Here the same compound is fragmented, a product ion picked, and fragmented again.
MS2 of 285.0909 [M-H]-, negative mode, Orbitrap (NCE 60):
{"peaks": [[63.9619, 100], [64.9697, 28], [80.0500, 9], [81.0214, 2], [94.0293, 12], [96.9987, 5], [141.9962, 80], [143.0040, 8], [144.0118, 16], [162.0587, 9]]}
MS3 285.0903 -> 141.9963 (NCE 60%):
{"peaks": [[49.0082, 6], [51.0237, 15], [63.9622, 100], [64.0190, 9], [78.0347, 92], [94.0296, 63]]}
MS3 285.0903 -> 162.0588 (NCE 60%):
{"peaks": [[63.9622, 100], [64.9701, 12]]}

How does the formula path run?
C12H17N2O4S- -(C7H13NO2)-> C5H4NO2S-
C12H17N2O4S- -(C6H5NO2)-> C6H12NO2S-
{"formula": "C12H18N2O4S", "smiles": "CC1CCCN(S(=O)(=O)c2cc(C(=O)O)n(C)c2)C1", "name": "1-METHYL-4-[(3-METHYLPIPERIDIN-1-YL)SULFONYL]-1H-PYRROLE-2-CARBOXYLIC ACID"}
